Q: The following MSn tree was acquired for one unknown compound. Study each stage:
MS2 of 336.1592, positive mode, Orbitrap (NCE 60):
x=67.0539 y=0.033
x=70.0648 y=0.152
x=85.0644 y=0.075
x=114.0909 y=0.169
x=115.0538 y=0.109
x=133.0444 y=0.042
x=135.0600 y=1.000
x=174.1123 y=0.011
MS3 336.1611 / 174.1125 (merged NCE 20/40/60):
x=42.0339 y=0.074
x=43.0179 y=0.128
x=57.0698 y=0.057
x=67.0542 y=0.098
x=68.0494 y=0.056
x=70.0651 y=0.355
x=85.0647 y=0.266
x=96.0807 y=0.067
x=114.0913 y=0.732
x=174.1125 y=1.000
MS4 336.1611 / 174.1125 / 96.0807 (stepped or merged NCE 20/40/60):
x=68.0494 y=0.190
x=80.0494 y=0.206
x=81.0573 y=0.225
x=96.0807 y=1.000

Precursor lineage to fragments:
C18H23FNO4+, minus C10H7FO gives C8H16NO3+, minus C2H6O3 gives C6H10N+
ADDUCT: [M+H]+
FORMULA: C18H22FNO4
SMILES: O=C(O)CCN(CC1CCCO1)C(=O)C1CCc2cc(F)ccc21
